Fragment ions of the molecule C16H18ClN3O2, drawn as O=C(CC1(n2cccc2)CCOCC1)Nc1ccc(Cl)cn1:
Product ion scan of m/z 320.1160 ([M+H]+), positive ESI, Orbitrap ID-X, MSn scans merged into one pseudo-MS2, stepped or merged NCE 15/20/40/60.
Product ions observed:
strong (>30%): 302.106 [C16H17ClN3O+]
medium (5-30%): 69.070 [C5H9+] 76.018 [C5H2N+] 97.065 [C6H9O+] 120.081 [C8H10N+] 129.021 [C5H6ClN2+] 130.005 144.081 [C10H10N+] 150.091 [C9H12NO+] 155.001 [C6H4ClN2O+] 174.091 [C11H12NO+] 192.102 [C11H14NO2+] 235.063 [C12H12ClN2O+] 320.116 [C16H19ClN3O2+]
weak (<5%): 68.049 [C4H6N+] 79.054 [C6H7+] 94.029 107.049 [C7H7O+] 205.053 [C11H10ClN2+] 285.079 [C16H14ClN2O+]
